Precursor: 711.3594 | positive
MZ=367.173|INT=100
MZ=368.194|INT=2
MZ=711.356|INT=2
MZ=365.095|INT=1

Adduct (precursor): [2M+Na]+. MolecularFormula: C18H24N4O3. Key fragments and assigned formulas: 367.173 C18H24N4NaO3+. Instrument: Bruker timsTOF Pro 2. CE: 20 eV. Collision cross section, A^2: 260.4.
